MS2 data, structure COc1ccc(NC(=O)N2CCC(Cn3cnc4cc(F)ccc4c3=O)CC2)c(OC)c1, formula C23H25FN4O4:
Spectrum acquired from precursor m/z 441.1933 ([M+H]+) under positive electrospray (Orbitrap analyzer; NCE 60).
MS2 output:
#ProductMz	Relative
53.039	0.023
67.054	0.079
69.070	0.025
79.054	0.163
81.070	0.370
82.065	0.312
95.049	0.153
96.081	0.048
98.096	1.000
106.065	0.026
124.076	0.070
147.035	0.468
148.019	0.049
165.046	0.531
177.046	0.468
195.056	0.163
245.108	0.023
288.114	0.036
